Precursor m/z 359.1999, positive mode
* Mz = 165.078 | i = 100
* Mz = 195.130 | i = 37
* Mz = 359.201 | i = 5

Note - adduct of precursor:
[M+H]+
Elemental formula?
C18H23FN6O
Which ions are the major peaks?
195.130 C11H16FN2+, 165.078 C7H9N4O+
Can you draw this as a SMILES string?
CC1CN(C(=O)Nc2cnc(N(C)C)nc2)CCN1c1ccccc1F
Instrument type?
Bruker timsTOF Pro 2
Energy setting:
20 eV
CCS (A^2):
194.2
